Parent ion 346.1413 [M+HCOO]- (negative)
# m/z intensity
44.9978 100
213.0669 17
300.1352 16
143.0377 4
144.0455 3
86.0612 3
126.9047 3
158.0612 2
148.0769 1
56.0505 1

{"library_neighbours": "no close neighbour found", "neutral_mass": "301.1426", "formula": "C16H19N3O3", "neutral_losses": "CH2O2 (formic acid from the adduct) to 300.1352", "rdbe": "9", "smiles": "COc1cc(CNC(=O)N2CCOCC2)c2ccccc2n1", "instrument": "Orbitrap ID-X, MSn scans merged into one pseudo-MS2", "collision_energy": "stepped or merged NCE 15/20/40/60"}
